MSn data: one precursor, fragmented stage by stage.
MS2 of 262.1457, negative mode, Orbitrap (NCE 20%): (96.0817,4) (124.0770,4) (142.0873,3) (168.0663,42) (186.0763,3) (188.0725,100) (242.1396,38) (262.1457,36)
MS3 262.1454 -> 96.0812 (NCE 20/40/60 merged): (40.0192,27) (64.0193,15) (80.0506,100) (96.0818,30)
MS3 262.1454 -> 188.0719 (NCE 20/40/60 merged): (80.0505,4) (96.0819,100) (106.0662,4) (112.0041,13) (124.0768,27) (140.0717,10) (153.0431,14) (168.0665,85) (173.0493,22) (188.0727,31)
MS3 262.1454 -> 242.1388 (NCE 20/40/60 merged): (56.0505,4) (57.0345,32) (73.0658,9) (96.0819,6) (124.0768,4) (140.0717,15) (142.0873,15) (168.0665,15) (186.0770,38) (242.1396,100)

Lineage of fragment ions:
C12H21FNO4- -(C6H11FO4)-> C6H10N-
C12H21FNO4- -(FH)-> C12H20NO4-
1. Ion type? [M-H]-
2. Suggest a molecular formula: C12H22FNO4
3. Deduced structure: CN(C(=O)OC(C)(C)C)C(CC(C)(C)F)C(=O)O
4. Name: 4-fluoro-4-methyl-2-[methyl-[(2-methylpropan-2-yl)oxycarbonyl]amino]pentanoic acid
